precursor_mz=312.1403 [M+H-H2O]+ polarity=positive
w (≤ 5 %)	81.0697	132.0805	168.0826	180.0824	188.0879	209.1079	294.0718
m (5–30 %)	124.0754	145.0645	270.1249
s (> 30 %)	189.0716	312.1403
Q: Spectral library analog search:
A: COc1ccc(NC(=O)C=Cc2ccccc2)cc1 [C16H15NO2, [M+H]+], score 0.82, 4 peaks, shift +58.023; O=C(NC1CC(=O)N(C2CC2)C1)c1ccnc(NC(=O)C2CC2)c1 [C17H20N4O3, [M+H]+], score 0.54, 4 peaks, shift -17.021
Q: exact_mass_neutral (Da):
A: 329.1435
Q: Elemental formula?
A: C17H20BNO5
Q: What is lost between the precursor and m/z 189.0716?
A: C7H9NO
Q: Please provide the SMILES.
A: O=C(NC(Cc1coc2ccccc12)B(O)O)C1CC2CCC1O2
Q: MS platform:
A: Orbitrap ID-X
Q: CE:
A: NCE 20%
